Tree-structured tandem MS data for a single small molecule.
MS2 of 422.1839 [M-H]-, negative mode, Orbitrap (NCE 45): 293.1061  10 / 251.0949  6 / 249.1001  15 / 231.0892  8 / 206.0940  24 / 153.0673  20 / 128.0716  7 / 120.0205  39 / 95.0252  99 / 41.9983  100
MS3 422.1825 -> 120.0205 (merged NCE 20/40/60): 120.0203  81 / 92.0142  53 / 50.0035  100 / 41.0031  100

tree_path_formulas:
C22H24N5O4- -(C17H22N2O3)-> C5H2N3O-
- Top-ranked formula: C22H25N5O4
- Structure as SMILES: C1CN(C(C)=O)c2ccccc2C1NC(=O)C1CCCCN1C(=O)c1ccc(=O)[nH]n1
